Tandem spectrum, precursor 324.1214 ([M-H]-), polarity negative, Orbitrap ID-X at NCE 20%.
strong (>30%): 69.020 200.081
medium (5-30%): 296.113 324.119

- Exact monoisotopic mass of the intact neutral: 325.1287
- Which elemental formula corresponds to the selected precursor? C15H14N7O2-
- Anyone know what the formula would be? C15H15N7O2
- Note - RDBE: 12
- Functional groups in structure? amide; ketone; benzene ring; imidazole
- Deduced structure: c1cc(NC(=O)CCn2cnnn2)ccc1C(=O)c1nccn1C
